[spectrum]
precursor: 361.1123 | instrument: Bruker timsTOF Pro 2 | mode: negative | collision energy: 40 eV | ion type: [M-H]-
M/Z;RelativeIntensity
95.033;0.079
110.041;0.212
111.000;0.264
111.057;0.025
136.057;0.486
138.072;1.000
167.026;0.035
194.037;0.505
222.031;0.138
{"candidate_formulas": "C19H20ClFN2O2 (-0.4 ppm), C16H21ClF2N2O3 (-3.6 ppm), C18H23N2O2PS (-6.1 ppm), C12H22F4N4S2 (-7.2 ppm); 107 CHNOPSFCl formulas within 10 ppm", "formula": "C19H20ClFN2O2", "precursor_ion": "C19H19ClFN2O2-", "smiles": "CCN(C(=O)CCCNC(=O)c1ccc(Cl)cc1)c1ccc(F)cc1", "name": "4-[(4-chlorophenyl)formamido]-N-ethyl-N-(4-fluorophenyl)butanamide"}
